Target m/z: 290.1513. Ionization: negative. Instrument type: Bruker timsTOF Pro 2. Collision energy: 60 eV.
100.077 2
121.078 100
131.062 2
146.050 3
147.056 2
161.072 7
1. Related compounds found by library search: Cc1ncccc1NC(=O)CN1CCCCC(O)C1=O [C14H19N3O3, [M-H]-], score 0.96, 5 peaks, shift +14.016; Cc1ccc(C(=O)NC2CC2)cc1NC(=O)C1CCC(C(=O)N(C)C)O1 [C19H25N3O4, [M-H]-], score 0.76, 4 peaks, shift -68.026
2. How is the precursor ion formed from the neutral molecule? [M-H]-
3. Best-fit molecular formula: C15H21N3O3
4. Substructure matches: amide; lactam; alcohol; pyridine
5. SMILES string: C1CCCN(CC(=O)Nc2ccc(C)nc2C)C(=O)C1O
